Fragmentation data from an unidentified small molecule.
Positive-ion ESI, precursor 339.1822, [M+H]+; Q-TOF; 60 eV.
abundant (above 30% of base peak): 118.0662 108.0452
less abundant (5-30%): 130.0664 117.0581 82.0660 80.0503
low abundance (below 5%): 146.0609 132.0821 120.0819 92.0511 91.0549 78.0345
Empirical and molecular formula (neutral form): C19H22N4O2. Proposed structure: Cc1cc[nH]c1C(=O)NCC1CC(=O)N(C2CC2)C1c1cccnc1.
